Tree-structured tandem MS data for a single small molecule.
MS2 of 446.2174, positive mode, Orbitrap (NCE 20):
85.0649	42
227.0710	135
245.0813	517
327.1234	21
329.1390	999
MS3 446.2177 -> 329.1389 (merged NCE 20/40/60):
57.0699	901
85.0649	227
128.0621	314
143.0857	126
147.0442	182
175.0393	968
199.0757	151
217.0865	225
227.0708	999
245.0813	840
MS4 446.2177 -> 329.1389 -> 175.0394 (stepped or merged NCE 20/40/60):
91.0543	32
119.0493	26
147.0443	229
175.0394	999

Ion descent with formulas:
C24H32NO7+ -(C5H11NO2)-> C19H21O5+ -(C9H14O2)-> C10H7O3+
- PRECURSOR_TYPE: [M+NH4]+
- Molecular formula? C24H28O7
- Class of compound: Phenylpropanoids and polyketides > Coumarins and derivatives > Pyranocoumarins
- SMILES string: CC(C)=CC(=O)OC1c2c(ccc3ccc(=O)oc23)OC(C)(C)C1OC(=O)CC(C)C
- Compound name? [8,8-dimethyl-10-(3-methylbut-2-enoyloxy)-2-oxo-9,10-dihydropyrano[2,3-f]chromen-9-yl] 3-methylbutanoate
